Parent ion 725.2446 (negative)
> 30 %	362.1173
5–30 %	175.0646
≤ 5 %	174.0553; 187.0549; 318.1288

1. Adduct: [2M-H]-
2. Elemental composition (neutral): C17H21N3O4S
3. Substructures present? carboxylic acid, aniline nitrogen, sulfonamide, benzene ring, imidazole
4. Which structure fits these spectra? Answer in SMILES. CC(C)Cn1cnc(S(=O)(=O)N2CCCc3cc(C(=O)O)ccc32)c1
5. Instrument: Bruker timsTOF Pro 2
6. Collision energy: 40 eV
7. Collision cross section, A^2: 252.4
